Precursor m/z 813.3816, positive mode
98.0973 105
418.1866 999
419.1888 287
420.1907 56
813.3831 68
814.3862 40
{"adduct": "[2M+Na]+", "formula": "C21H25N5O3", "fragments": "98.0973 C6H12N+", "rdbe": "12", "smiles": "O(C)c1ccccc1CC(=O)N1CCCCCC1c1noc(-c2cnn(C)c2)n1", "instrument": "Bruker timsTOF Pro 2", "collision_energy": "20/40/60 eV combined", "ccs": "275.5"}
